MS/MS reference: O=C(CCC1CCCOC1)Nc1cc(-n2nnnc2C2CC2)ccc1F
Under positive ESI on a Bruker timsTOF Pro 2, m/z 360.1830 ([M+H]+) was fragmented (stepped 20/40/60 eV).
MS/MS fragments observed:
192.0941,100;
317.1672,67;
360.1841,42 C18H23FN5O2+;
97.0655,41 C6H9O+;
220.1000,33 C10H11FN5+;
190.0788,28;
151.0549,14 C9H8FO+;
125.0518,11
